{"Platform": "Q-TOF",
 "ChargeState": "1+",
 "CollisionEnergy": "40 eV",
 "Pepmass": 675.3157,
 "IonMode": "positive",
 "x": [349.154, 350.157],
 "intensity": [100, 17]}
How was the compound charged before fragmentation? [2M+Na]+
Formula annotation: C19H22N2O3
